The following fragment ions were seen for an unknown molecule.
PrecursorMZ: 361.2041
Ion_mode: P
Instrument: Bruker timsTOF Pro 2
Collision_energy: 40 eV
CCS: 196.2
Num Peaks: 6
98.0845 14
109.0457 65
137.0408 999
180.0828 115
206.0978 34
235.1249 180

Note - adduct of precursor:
[M+H]+
So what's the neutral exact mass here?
360.1962
What's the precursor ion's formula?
C19H26FN4O2+
Q: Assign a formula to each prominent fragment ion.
235.1249 C13H16FN2O+; 180.0828 C10H11FNO+; 137.0408 C8H6FO+
Deduce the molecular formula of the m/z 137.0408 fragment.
C8H6FO+
Which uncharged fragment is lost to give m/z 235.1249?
C6H10N2O
Diagnostic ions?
109.0457 = fluorobenzyl
What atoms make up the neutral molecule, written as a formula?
C19H25FN4O2
What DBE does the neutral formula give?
9
List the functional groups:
amide, tertiary amine, benzene ring, piperazine, aryl fluoride
Translate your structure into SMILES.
Cc1ccc(C(=O)N2CCN(Cc3nc(CC(C)C)no3)CC2)cc1F
